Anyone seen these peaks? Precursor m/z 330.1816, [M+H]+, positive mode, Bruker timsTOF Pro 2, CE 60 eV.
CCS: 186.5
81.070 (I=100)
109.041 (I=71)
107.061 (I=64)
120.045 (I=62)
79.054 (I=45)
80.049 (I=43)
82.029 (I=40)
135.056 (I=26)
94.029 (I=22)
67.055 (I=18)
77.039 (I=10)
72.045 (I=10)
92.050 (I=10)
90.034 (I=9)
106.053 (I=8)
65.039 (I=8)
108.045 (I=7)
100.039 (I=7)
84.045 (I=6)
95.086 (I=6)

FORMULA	C18H23N3O3
PRECURSOR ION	C18H24N3O3+
NAME	N-(2-cyclohexylcyclopropyl)-3-[3-(furan-3-yl)-1,2,4-oxadiazol-5-yl]propanamide
SMILES	C1(C2CCCCC2)CC1NC(=O)CCc1nc(-c2ccoc2)no1
